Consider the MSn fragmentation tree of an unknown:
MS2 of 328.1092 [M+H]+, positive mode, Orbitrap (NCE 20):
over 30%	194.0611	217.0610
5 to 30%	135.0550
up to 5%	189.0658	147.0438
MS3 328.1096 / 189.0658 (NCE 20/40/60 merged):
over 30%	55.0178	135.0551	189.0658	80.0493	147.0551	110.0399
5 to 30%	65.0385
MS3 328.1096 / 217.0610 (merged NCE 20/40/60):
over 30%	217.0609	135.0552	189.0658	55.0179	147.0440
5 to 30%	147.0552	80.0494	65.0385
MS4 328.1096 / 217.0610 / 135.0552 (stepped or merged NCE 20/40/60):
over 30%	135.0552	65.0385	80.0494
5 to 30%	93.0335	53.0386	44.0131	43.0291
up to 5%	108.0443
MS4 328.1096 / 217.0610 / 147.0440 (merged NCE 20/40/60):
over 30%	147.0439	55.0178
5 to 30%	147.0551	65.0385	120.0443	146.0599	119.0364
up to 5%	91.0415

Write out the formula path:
C17H15FN3O3+, minus C7H6FNO gives C10H9N2O2+
C17H15FN3O3+, minus C6H6FN gives C11H9N2O3+, minus C4H2O2 gives C7H7N2O+
1. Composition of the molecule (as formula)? C17H14FN3O3
2. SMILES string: o1nc(NC(=O)CCC(=O)Nc2ccc(F)cc2)c2ccccc12
